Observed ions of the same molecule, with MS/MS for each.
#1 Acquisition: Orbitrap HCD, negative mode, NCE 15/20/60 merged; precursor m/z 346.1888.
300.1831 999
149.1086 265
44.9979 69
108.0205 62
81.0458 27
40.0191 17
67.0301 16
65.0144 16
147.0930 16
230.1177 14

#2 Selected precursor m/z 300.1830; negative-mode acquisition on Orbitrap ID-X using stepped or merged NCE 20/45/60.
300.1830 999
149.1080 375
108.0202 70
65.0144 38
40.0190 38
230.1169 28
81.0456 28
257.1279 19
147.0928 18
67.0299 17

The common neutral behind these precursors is 301.1906 from 346.1888 as [M+HCOO]-, 301.1903 from 300.1830 as [M-H]-.
What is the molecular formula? C16H23N5O. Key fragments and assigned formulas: from the [M-H]- precursor, 149.1080 C9H13N2-, 108.0202 C4H2N3O-, 65.0144 C3HN2-. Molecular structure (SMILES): C1(c2cc(C(=O)Nc3cnn(C(C)C)c3)n[nH]2)CCCCC1. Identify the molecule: 3-cyclohexyl-N-[1-(propan-2-yl)-1H-pyrazol-4-yl]-1H-pyrazole-5-carboxamide.
